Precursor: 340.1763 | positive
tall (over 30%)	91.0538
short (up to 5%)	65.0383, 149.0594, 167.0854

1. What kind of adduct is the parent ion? [M+H]+
2. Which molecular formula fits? C18H21N5O2
3. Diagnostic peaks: 91.0538 = benzyl/tropylium
4. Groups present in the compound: benzene ring
5. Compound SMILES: CCOc1cc(CNc2nnnn2C)ccc1OCc1ccccc1
6. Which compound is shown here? N-[4-(benzyloxy)-3-ethoxybenzyl]-1-methyl-1H-tetrazol-5-amine
7. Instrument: Orbitrap ID-X
8. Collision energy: NCE 60
